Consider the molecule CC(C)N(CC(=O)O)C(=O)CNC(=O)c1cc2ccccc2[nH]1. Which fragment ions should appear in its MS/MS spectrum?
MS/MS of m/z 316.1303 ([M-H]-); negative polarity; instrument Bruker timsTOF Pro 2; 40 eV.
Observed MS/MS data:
DOMINANT [30-100%]: 116.051 171.056 199.051. INTERMEDIATE [5-30%]: 141.046 144.046 155.062 159.056. MINOR [0-5%]: 280.109.
CCS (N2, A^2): 175.0
